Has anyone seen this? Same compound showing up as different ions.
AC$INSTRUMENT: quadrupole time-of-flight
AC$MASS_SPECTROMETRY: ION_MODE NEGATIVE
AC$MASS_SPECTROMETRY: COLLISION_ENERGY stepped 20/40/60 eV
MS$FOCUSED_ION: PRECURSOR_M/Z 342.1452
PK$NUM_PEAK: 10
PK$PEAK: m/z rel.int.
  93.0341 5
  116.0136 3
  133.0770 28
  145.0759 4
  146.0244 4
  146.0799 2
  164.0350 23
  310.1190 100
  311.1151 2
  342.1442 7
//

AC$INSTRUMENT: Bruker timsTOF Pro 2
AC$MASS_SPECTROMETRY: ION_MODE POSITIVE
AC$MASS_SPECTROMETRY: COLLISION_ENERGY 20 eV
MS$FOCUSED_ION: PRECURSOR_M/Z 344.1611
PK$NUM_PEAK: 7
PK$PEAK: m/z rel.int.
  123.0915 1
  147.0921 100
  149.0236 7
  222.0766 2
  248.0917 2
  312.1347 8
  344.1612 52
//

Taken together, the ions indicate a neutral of 343.1525 from 342.1452 as [M-H]-, 343.1538 from 344.1611 as [M+H]+.
Formula: C18H21N3O4
Fragments: from the [M+H]+ precursor, 312.1347 C17H18N3O3+, 149.0236 C8H5O3+, 147.0921 C9H11N2+
Smiles: COC1CC(c2nc(C)c(C)[nH]2)N(C(=O)c2ccc3c(c2)OCO3)C1
Name: 2-[(2S,4R)-1-(1,3-dioxaindane-5-carbonyl)-4-methoxypyrrolidin-2-yl]-4,5-dimethyl-1H-imidazole
